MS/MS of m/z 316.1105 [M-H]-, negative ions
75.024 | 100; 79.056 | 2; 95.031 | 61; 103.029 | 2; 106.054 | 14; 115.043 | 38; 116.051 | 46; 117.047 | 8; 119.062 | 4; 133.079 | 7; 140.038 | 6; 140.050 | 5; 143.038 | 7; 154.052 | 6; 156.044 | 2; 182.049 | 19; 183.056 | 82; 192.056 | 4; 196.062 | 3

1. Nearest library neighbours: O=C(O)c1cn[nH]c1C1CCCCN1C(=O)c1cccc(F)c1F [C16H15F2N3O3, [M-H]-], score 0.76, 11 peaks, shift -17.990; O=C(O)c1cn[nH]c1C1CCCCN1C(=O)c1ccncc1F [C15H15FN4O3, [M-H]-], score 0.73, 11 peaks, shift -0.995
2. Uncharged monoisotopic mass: 317.1176
3. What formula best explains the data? C16H16FN3O3
4. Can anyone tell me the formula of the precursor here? C16H15FN3O3-
5. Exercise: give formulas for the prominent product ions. 143.038 C9H5NO-; 140.050 C10H6N-; 119.062 C7H7N2-; 116.051 C8H6N-; 115.043 C8H5N-; 106.054 C6H6N2-; 95.031 C6H4F-; 75.024 C6H3-
6. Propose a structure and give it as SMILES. O=C(O)c1cn[nH]c1C1CCCCN1C(=O)c1ccccc1F
7. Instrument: Bruker timsTOF Pro 2
8. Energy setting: 60 eV
9. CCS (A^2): 167.9
